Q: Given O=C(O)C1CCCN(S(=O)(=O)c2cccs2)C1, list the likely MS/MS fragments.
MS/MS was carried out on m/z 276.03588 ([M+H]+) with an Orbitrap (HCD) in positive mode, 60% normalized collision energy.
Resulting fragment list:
44.04926[2] 44.97915[7] 55.01756[11] 55.05395[4] 56.04919[4] 68.04909[3] 70.99462[4] 79.02083[2]
82.06473[3] 82.99462[7] 83.07252[3] 84.08035[3] 97.01024[3] 98.98948[61] 146.95642[100]
